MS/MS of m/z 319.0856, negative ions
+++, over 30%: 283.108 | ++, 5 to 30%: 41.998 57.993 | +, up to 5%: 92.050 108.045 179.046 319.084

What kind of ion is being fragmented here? [M+Cl]-
Possible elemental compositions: C7H18FN6O3P (0.0 ppm), C16H16N2O3 (+0.4 ppm), C8H18ClFN6O2 (-0.6 ppm), C9H16N8OS (-2.0 ppm), C11H19F3N2OS (-2.9 ppm); 15 CHNOPSFCl formulas within 5 ppm
Provide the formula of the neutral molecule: C16H16N2O3
What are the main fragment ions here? 283.108 C16H15N2O3-, 57.993 CNO2-, 41.998 CNO-
What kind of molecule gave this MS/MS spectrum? Benzene and substituted derivatives / Benzoic acids and derivatives
Which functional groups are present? amide, benzene ring
Proposed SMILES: O=C(NO)c1cccc(C(=O)NCCc2ccccc2)c1
Instrument: Orbitrap ID-X
Which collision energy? NCE 15/20/60 merged
